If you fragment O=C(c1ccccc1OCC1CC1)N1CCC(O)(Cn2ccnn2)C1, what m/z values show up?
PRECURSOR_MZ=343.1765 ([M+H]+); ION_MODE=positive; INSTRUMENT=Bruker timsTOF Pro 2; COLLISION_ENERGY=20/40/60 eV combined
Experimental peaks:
small peaks [up to 5%]: 147.0812 [C10H11O+],133.0290 [C8H5O2+],220.0965 [C12H14NO3+],71.0495 [C4H7O+],141.0151
mid-size peaks [5 to 30%]: 100.0761 [C5H10NO+],289.1302 [C14H17N4O3+],175.0760 [C11H11O2+],82.0655 [C5H8N+],70.0405 [C2H4N3+],93.0341 [C6H5O+]
big peaks [over 30%]: 343.1774 [C18H23N4O3+],223.1560,121.0289 [C7H5O2+],169.1092 [C7H13N4O+],124.0874 [C6H10N3+]
